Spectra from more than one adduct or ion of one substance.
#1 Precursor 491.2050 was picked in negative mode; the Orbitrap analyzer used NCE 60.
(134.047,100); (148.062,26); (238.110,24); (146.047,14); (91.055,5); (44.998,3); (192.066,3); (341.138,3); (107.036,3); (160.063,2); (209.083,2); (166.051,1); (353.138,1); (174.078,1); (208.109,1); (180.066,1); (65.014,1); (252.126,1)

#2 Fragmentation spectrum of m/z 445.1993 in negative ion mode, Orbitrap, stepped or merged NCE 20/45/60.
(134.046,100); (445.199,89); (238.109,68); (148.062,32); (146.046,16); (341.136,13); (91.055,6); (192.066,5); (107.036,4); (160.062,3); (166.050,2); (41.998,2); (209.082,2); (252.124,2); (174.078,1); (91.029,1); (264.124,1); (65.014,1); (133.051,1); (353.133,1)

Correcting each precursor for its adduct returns 446.2068 from 491.2050 as [M+HCOO]-, 446.2066 from 445.1993 as [M-H]-.
formula	C24H26N6O3
fragments	from the [M+HCOO]- precursor, 238.110 C13H12N5-, 148.062 C6H6N5-, 146.047 C6H4N5-, 134.047 C5H4N5-, 91.055 C7H7-
smiles	COc1cc(OC)cc(C(=O)NCCn2ncc3c(NCCc4ccccc4)ncnc32)c1
